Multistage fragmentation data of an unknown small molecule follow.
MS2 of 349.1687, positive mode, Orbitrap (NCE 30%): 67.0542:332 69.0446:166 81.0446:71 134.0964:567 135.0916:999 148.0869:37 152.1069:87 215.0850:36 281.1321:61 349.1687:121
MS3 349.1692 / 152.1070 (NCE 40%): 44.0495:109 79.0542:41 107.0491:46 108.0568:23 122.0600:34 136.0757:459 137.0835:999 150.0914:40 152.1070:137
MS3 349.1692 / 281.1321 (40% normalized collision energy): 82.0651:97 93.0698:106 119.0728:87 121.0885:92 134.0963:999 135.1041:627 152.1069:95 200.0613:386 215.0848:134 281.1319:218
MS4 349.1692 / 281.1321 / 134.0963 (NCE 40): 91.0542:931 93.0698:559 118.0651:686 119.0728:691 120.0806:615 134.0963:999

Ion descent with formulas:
C17H25N4O2S+, minus C3H4N2 gives C14H21N2O2S+, minus C5H9NO2S gives C9H12N+
Which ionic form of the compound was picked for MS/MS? [M+H]+. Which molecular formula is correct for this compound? C17H24N4O2S. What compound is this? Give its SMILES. c1cnn(CC2CC(NS(=O)(=O)c3ccc(C)c(N(C)C)c3)C2)c1.
